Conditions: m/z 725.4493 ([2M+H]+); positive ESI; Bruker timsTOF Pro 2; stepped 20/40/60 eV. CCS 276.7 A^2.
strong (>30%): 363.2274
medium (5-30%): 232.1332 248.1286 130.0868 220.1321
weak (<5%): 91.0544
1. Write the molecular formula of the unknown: C20H30N2O4
2. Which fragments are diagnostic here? 91.0544 = benzyl/tropylium
3. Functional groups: carboxylic acid; amide; tertiary amine; benzene ring; morpholine
4. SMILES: CCC(C)N(CC(=O)O)C(=O)c1ccc(CN2CC(C)OC(C)C2)cc1
